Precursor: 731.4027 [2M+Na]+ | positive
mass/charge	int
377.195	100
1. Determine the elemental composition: C20H26N4O2
2. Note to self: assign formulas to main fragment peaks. 377.195 C20H26N4NaO2+
3. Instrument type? Bruker timsTOF Pro 2
4. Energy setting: stepped 20/40/60 eV
5. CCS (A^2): 281.0
